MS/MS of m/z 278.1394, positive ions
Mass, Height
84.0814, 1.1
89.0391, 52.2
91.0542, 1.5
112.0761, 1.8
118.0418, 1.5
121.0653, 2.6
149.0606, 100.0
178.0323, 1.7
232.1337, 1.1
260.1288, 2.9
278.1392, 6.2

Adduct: [M+H]+
Neutral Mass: 277.1314
Candidate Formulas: C15H19NO4 (+2.6 ppm), C13H21F2NOS (+3.4 ppm), C13H24FNS2 (-4.7 ppm), C10H20ClN5O2 (+5.7 ppm); 16 CHNOPSFCl formulas within 10 ppm
Formula: C15H19NO4
Fragments: 149.0606 C9H9O2+, 89.0391 C7H5+
Smiles: COCc1ccc(C(=O)N2CCCC(C(=O)O)C2)cc1
Instrument: Bruker timsTOF Pro 2
Collision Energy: stepped 20/40/60 eV
Ccs: 165.3
